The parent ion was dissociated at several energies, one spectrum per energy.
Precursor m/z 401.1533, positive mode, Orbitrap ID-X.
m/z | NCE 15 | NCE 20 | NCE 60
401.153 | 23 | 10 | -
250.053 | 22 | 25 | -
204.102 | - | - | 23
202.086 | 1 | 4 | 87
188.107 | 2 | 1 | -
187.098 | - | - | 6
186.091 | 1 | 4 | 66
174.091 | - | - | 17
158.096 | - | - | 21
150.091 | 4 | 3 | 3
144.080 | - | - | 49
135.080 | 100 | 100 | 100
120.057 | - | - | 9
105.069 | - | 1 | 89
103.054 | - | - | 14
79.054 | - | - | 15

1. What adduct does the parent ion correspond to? [M+H]+
2. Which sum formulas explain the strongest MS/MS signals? 250.053 C12H12NO3S+; 186.091 C12H12NO+; 174.091 C11H12NO+; 158.096 C11H12N+; 144.080 C10H10N+; 135.080 C9H11O+; 105.069 C8H9+; 103.054 C8H7+
3. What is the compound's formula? C21H24N2O4S
4. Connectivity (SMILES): COc1ccccc1CCNS(=O)(=O)c1cc2c3c(c1)CCC(=O)N3CCC2
